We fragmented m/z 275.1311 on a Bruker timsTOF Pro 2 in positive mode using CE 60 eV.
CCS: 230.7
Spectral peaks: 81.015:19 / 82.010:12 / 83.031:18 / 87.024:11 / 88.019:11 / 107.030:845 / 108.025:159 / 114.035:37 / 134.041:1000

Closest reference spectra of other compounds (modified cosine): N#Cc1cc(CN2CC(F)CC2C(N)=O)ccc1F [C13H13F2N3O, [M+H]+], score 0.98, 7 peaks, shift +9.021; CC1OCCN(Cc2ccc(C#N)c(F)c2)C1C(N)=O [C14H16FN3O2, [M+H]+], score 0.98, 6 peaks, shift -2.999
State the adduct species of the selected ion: [M+H]+
Formula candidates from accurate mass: C13H22O4S (-0.2 ppm), C14H15FN4O (+3.0 ppm), C10H20F2O6 (+3.8 ppm), C13H19FO5 (+7.9 ppm); 21 CHNOPSFCl formulas within 10 ppm
Based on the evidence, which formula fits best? C14H15FN4O
Enter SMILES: n1cn(Cc2ccc(F)c(C#N)c2)c(=O)n1C(C)(C)C
